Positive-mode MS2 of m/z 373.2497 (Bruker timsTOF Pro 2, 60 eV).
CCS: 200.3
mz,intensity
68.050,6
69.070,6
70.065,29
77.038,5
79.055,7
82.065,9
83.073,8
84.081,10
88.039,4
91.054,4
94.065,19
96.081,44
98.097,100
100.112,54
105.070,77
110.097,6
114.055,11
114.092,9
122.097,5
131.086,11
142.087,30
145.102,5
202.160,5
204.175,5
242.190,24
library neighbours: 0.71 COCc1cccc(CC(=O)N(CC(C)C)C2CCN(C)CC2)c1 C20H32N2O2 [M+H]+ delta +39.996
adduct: [M+H]+
neutral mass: 372.2413
formula: C22H32N2O3
smiles: C(Cc1ccc(C)cc1)C1CCN(C2CCCCN(CC(=O)O)C2=O)CC1
